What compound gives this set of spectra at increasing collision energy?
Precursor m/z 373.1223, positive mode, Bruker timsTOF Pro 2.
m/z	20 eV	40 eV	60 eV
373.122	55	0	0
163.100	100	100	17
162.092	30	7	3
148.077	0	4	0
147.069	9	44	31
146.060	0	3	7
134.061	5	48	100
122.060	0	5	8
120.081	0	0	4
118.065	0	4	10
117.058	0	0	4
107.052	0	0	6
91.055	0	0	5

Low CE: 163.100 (C10H13NO+) most intense. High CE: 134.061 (C8H8NO+) most intense.
Adduct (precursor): [M+H]+
Fragment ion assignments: 163.100 C10H13NO+; 162.092 C10H12NO+; 147.069 C9H9NO+; 134.061 C8H8NO+; 118.065 C8H8N+
Neutral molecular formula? C19H20N2O4S
Give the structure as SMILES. Cc1ccc2c(c1)N(S(=O)(=O)c1ccc3c(c1)CC(=O)N3C)CC(C)O2
